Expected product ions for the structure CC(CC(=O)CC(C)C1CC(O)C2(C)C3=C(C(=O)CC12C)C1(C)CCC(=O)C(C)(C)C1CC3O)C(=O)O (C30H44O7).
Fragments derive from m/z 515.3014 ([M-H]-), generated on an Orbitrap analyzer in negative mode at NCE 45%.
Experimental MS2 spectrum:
peakList = {151.113: 11, 195.102: 34, 285.150: 100, 299.165: 74, 300.173: 36, 301.181: 48, 435.293: 11, 497.293: 27}
